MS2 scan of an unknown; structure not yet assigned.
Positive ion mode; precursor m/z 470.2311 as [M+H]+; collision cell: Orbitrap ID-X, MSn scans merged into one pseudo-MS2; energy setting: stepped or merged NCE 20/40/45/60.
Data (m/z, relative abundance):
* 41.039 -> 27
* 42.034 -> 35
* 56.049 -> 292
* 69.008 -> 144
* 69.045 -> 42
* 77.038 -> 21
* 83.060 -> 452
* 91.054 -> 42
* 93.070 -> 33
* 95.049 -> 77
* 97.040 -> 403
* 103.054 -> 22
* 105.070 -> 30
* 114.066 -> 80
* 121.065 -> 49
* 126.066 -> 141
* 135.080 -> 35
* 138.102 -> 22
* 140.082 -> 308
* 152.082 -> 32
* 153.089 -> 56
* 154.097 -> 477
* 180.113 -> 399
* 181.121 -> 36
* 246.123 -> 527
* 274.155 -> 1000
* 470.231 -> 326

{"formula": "C25H32ClN5O2", "name": "nefazodone", "smiles": "CCc1nn(CCCN2CCN(c3cccc(Cl)c3)CC2)c(=O)n1CCOc1ccccc1"}
